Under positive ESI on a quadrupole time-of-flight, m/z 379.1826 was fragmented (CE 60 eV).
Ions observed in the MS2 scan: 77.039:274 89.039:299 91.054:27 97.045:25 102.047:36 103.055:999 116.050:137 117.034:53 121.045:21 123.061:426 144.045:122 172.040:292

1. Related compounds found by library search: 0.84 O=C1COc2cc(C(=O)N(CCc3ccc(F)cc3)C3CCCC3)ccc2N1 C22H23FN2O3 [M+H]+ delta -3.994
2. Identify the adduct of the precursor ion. [M+H]+
3. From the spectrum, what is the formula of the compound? C23H23FN2O2
4. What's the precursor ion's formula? C23H24FN2O2+
5. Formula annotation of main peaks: 172.040 C10H6NO2+, 144.045 C9H6NO+, 123.061 C8H8F+, 116.050 C8H6N+, 103.055 C8H7+, 102.047 C8H6+, 89.039 C7H5+, 77.039 C6H5+
6. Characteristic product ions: 91.054 = benzyl/tropylium, 77.039 = phenyl
7. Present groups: amide; benzene ring; aryl fluoride
8. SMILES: O=C(c1ccc(-c2cnco2)cc1)N(CCc1ccc(F)cc1)C1CCCC1
9. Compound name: N-cyclopentyl-N-[2-(4-fluorophenyl)ethyl]-4-(1,3-oxazol-5-yl)benzamide
